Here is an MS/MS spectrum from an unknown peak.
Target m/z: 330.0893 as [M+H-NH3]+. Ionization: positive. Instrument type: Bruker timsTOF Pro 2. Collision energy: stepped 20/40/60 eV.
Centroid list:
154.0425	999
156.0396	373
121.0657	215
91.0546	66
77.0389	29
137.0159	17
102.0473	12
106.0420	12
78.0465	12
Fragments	154.0425 C8H9ClN+; 121.0657 C8H9O+; 91.0546 C7H7+
Formula	C18H19ClN2O3
Rdbe	10
Smiles	COc1cccc(CC(=O)NC(C)(C(N)=O)c2cccc(Cl)c2)c1
